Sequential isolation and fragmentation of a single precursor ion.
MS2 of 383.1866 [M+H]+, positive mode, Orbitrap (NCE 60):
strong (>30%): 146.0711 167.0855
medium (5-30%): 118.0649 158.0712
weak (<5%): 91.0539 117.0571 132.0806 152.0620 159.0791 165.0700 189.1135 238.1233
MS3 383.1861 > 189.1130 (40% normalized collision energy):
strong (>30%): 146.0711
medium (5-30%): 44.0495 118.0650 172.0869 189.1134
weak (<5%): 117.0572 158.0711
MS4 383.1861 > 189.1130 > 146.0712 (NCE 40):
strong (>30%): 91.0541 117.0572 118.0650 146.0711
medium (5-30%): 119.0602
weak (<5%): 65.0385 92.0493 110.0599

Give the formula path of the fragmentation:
C24H23N4O+ -(C14H10O)-> C10H13N4+ -(C2H5N)-> C8H8N3+
FORMULA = C24H22N4O
SMILES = O=C(NCCn1cc(-c2cccnc2)cn1)C(c1ccccc1)c1ccccc1
